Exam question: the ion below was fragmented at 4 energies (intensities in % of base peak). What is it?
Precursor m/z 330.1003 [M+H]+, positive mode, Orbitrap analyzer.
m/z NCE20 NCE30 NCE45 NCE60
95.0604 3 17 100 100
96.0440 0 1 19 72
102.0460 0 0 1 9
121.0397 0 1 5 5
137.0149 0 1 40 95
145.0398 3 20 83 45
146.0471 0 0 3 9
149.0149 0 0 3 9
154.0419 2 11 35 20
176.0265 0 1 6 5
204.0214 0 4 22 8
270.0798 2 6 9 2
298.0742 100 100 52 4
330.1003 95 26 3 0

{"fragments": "298.0742 C16H13ClN3O+, 154.0419 C8H9ClN+, 145.0398 C8H5N2O+, 137.0149 C8H6Cl+", "formula": "C17H16ClN3O2", "smiles": "c1ccn2c(=O)cc(NCC(OC)c3ccccc3Cl)nc2c1"}
